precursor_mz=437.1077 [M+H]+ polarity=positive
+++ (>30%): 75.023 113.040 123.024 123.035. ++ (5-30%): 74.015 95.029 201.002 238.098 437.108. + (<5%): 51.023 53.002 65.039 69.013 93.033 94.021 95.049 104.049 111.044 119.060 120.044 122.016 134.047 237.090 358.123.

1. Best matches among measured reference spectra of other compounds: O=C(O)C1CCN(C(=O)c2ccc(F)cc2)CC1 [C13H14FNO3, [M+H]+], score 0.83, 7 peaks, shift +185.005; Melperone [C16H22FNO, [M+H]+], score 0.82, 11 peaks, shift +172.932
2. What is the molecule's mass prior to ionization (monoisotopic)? 436.1005
3. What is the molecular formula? C22H17FN4O3S
4. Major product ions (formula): 201.002 C8H6FO3S+; 123.024 C7H4FO+; 95.029 C6H4F+; 94.021 C6H3F+; 75.023 C6H3+
5. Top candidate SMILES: CS(=O)(=O)c1ccc(F)c(C(=O)Nc2ccc(-c3nc(-c4ccccc4)n[nH]3)cc2)c1
6. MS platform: Orbitrap ID-X, MSn scans merged into one pseudo-MS2
7. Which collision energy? NCE 20/40/60 merged
